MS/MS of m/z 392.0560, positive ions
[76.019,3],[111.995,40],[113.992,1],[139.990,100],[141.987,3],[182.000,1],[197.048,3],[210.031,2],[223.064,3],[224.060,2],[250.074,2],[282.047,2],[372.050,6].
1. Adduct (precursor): [M+H]+
2. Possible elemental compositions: C12H20F2NO5PS2 (-0.3 ppm), C15H11F2N7S2 (+0.5 ppm), C14H13ClF3N5OS (+1.5 ppm), C22H11F2NO2S (+2.2 ppm); 191 CHNOPSFCl formulas within 10 ppm
3. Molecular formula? C14H13ClF3N5OS
4. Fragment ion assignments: 372.050 C14H13ClF2N5OS+, 223.064 C11H12ClN2O+, 139.990 C6H3ClNO+, 111.995 C5H3ClN+
5. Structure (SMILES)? O=C(c1cncc(Cl)c1)N1CCCN(c2nnc(C(F)(F)F)s2)CC1
6. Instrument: Bruker timsTOF Pro 2
7. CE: 40 eV
8. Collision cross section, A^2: 177.9
